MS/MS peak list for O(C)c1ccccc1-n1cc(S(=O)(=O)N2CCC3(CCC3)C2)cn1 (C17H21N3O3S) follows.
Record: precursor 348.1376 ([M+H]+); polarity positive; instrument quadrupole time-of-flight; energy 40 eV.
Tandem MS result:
[81.070, 24] C6H9+
[82.066, 14] C5H8N+
[91.055, 17] C7H7+
[110.097, 42] C7H12N+
[115.055, 22]
[121.053, 17]
[130.061, 14]
[134.061, 100]
[145.077, 25] C9H9N2+
[158.049, 61]
[160.064, 61] C9H8N2O+
[173.072, 82] C10H9N2O+
[174.079, 60] C10H10N2O+
[191.082, 24]
[237.034, 58] C10H9N2O3S+
[348.138, 34] C17H22N3O3S+
Ion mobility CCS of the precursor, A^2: 186.0
